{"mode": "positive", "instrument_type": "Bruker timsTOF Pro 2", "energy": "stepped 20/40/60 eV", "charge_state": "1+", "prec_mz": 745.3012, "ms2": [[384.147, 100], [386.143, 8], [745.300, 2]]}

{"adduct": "[2M+Na]+", "formula": "C19H24ClN3O2"}
